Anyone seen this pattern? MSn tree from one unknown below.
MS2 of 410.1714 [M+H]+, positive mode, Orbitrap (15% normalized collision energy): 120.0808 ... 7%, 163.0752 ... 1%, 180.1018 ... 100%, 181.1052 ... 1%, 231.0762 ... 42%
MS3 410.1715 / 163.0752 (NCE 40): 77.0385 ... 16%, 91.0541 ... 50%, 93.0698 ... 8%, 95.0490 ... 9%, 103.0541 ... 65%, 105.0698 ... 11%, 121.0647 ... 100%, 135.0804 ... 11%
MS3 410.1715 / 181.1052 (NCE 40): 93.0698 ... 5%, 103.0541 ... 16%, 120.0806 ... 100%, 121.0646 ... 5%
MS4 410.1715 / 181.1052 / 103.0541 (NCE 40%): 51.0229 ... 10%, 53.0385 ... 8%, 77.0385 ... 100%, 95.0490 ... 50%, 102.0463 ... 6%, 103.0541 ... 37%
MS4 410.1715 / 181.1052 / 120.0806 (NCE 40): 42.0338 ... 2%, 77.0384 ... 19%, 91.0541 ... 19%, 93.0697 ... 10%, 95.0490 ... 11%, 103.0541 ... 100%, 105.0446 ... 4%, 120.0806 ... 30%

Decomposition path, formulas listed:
C22H24N3O5+, minus C12H13N3O3 gives C10H11O2+
Which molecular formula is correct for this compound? C22H23N3O5. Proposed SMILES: c1ccc(CC(NC(=O)CCC2NC(=O)c3ccccc3NC2=O)C(=O)OC)cc1.
